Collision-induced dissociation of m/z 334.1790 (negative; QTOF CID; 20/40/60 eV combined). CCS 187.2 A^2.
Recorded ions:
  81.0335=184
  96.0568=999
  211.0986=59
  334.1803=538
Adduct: [M-H]-
Formula: C18H21N7
Rdbe: 12
Groups: pyridine; pyrimidine
Smiles: CCc1nncn1CCNc1nc(-c2cccnc2)nc2c1CCC2
